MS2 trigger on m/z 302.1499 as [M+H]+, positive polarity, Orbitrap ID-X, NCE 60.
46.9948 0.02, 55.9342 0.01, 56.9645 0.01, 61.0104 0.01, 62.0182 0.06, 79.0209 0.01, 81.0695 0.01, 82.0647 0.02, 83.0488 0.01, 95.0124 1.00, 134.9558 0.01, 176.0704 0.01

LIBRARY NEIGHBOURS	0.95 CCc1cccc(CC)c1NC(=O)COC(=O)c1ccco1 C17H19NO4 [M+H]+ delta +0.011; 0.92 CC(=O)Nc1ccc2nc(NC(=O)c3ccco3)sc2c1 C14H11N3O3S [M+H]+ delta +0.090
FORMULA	C16H19N3O3
FRAGMENTS	95.0124 C5H3O2+
SMILES	O=C(c1ccco1)N1CCC(Cc2nc(C3CC3)no2)CC1
